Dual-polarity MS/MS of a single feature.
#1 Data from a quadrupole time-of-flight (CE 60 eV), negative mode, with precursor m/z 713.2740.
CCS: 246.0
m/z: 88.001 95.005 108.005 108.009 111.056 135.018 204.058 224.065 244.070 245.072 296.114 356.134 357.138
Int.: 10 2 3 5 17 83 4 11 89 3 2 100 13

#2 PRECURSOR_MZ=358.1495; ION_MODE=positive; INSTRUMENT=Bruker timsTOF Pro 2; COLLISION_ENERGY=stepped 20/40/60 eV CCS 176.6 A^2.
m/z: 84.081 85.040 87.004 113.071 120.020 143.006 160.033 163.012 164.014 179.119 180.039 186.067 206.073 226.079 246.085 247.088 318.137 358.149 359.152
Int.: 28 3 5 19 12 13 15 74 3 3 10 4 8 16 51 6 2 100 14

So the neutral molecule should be 357.1406 from 713.2740 as [2M-H]-; 357.1422 from 358.1495 as [M+H]+.
Molecular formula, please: C15H18F3N5O2. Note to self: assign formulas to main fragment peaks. from the [2M-H]- precursor, 356.134 C15H17F3N5O2-, 244.070 C10H9F3N3O-, 224.065 C10H8F2N3O-, 135.018 C4H2F3N2-, 111.056 C5H7N2O-. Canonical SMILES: CCn1cc(OC2CCCC2NC(=O)c2[nH]ncc2C(F)(F)F)cn1.
